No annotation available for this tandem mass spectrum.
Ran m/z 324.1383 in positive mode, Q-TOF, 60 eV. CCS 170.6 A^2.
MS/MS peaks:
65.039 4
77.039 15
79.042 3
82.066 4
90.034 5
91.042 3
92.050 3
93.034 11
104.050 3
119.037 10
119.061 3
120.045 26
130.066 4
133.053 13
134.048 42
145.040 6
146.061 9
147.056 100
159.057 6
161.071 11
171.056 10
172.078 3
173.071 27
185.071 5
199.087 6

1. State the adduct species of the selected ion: [M+H]+
2. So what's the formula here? C15H21N3O3S
3. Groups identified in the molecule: aniline nitrogen; sulfonamide; benzene ring; piperidine
4. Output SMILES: c1ccc2nc(N3CCC(NS(=O)(=O)CCC)CC3)oc2c1
